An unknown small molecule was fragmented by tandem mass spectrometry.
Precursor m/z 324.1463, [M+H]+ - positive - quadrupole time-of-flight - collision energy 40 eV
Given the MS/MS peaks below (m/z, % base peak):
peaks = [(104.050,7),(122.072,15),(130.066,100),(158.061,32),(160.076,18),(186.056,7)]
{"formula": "C17H17N5O2", "smiles": "Cc1nc(-c2ccccc2)oc1C(=O)NCc1nc(C2CC2)n[nH]1"}
